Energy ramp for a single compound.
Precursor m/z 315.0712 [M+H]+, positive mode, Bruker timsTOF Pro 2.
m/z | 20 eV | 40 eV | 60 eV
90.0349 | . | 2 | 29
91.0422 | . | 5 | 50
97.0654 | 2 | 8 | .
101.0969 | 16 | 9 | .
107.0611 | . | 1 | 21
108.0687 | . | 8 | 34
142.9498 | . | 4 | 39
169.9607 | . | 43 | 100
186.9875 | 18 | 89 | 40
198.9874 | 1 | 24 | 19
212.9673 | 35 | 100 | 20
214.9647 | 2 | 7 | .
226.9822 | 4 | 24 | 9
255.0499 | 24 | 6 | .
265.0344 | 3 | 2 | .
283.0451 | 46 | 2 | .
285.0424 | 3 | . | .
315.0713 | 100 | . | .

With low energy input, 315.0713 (C13H20BrN2O2+) is the prominent product ion; with high energy input, 169.9607 (C6H5BrN+) is.
1. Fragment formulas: 283.0451 C12H16BrN2O+; 255.0499 C11H16BrN2+; 226.9822 C8H8BrN2O+; 212.9673 C7H6BrN2O+; 198.9874 C7H8BrN2+; 186.9875 C6H8BrN2+; 169.9607 C6H5BrN+; 108.0687 C6H8N2+
2. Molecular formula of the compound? C13H19BrN2O2
3. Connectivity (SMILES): CCC(C)C(OC)C(=O)Nc1ncc(C)cc1Br
